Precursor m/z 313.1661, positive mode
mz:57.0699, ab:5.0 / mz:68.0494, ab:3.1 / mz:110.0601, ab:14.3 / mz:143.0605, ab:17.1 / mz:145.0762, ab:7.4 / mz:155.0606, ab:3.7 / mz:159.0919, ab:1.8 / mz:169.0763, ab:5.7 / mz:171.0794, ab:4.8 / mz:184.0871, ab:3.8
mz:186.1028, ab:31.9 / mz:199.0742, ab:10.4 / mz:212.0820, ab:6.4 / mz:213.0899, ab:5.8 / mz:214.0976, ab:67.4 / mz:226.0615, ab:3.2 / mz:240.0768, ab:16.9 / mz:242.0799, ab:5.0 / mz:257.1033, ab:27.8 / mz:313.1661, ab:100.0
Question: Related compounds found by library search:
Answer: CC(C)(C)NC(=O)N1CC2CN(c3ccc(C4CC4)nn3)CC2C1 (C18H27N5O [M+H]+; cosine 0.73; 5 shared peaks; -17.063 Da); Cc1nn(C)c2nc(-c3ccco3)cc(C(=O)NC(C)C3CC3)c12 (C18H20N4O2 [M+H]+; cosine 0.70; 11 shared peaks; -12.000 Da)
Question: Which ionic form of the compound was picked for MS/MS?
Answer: [M+H]+
Question: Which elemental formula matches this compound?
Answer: C17H20N4O2
Question: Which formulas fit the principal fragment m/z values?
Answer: 257.1033 C13H13N4O2+; 240.0768 C13H10N3O2+; 214.0976 C12H12N3O+; 212.0820 C12H10N3O+; 186.1028 C11H12N3+
Question: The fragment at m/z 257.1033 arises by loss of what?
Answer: C4H8
Question: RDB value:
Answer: 10
Question: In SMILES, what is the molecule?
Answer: CCC(C)NC(=O)c1cc2c(=O)n3cccc(C)c3nc2n1C
Question: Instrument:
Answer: Orbitrap ID-X
Question: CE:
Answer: merged NCE 20/45/60
